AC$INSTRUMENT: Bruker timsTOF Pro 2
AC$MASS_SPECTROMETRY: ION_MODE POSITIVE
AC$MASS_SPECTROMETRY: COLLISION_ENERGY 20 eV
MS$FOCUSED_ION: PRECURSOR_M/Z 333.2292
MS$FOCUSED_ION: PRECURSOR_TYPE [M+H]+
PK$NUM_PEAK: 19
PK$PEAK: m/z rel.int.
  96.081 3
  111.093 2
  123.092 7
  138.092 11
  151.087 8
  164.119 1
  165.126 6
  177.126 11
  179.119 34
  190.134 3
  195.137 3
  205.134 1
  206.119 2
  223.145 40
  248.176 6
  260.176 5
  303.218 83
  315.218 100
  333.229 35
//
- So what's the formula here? C18H28N4O2
- Annotated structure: Cc1nn(C)c(C)c1C1OCCC1NCc1ncc(C(C)(C)C)o1
